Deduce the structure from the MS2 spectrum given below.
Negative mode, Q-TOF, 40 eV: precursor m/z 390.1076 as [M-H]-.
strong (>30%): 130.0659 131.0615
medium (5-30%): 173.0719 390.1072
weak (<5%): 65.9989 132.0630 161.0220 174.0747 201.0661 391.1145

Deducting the [M-H]- adduct from the precursor gives 390.1076 + 1.0073 = 391.1149 Da.
formula_candidates=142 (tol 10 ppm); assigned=C19H16F3N3O3; error=+1.3 ppm; rdbe=12
MS2 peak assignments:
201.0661 C11H9N2O2-, loss of C8H6F3NO
173.0719 C10H9N2O-, loss of C9H6F3NO2
131.0615 C8H7N2-, loss of C11H8F3NO3
65.9989 C3NO-, loss of C16H15F3N2O2
Fragmentation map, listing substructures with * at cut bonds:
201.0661 *C(=O)c1cc(=O)n(-c2ccc(C)cc2)[nH]1
173.0719 *c1cc(=O)n(-c2ccc(C)cc2)[nH]1
Spectrum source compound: Cc1ccc(-n2[nH]c(C(=O)NCc3ccc(OC(F)F)c(F)c3)cc2=O)cc1, C19H16F3N3O3.
